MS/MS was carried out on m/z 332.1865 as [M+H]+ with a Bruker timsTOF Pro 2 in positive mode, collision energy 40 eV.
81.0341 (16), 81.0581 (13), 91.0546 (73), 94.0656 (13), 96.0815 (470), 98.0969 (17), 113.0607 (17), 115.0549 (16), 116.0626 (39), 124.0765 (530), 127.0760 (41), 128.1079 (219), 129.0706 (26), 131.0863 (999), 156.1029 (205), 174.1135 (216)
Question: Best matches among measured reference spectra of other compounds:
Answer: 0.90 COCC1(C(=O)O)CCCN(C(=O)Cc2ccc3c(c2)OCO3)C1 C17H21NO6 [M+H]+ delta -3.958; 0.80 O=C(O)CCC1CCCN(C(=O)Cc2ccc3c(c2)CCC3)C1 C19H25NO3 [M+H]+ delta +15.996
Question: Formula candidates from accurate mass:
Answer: C16H26FNO5 (-0.8 ppm), C19H25NO4 (+2.6 ppm), C14H25F4NO3 (+6.5 ppm); 27 CHNOPSFCl formulas within 10 ppm
Question: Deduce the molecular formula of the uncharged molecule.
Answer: C19H25NO4
Question: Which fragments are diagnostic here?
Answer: 91.0546 = benzyl/tropylium
Question: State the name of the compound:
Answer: 1-[2-(2,3-dihydro-1H-inden-5-yl)acetyl]-3-(methoxymethyl)piperidine-3-carboxylic acid
Question: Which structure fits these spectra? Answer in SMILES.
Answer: COCC1(C(=O)O)CCCN(C(=O)Cc2ccc3c(c2)CCC3)C1
